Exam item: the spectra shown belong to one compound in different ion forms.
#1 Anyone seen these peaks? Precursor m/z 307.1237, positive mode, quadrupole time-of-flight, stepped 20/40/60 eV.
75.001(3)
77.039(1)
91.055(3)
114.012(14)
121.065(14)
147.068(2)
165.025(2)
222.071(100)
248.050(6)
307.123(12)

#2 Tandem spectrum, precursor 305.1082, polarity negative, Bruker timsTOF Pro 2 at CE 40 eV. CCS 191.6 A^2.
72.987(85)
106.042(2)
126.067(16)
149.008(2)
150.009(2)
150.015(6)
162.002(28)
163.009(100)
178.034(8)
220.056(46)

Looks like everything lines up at 306.1164 from 307.1237 as [M+H]+; 306.1155 from 305.1082 as [M-H]- neutral.
Formula	C14H18N4O2S
Fragments	from the [M-H]- precursor, 220.056 C10H10N3OS-, 163.009 C6H3N4S-
Smiles	c1cc(Cc2nnc(NC(=O)NC(C)C)s2)cc(OC)c1
